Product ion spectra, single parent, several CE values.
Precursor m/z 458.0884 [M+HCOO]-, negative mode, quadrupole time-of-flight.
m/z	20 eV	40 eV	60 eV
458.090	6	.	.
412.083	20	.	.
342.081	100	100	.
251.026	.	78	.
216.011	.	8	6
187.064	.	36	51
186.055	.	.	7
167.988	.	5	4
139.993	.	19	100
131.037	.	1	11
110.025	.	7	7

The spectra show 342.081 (C18H16NO4S-) as the strongest signal at low energy, with 139.993 (C6H4O2S-) taking its place at high energy.
Molecular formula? C19H18F3NO4S
In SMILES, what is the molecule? O=C(c1cccc(S(=O)(=O)Cc2ccccc2)c1)N1CCC(O)(C(F)(F)F)C1
